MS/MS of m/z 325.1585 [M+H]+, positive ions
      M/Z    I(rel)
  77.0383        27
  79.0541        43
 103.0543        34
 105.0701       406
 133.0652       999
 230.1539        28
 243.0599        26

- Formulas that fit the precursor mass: C9H24N8OS2 (-0.7 ppm), C16H24N2O3S (+1.4 ppm), C13H25FN2O4S (-2.1 ppm), C17H25O4P (+6.7 ppm); 40 CHNOPSFCl formulas within 10 ppm
- Give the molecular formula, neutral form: C16H24N2O3S
- Fragmentation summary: 133.0652 C9H9O+, 105.0701 C8H9+, 103.0543 C8H7+, 79.0541 C6H7+
- In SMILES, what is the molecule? Cc1ccc(C(=O)N2CCCCC2CNS(C)(=O)=O)c(C)c1
- Instrument: Bruker timsTOF Pro 2
- Which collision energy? 40 eV
- Collision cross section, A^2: 171.6
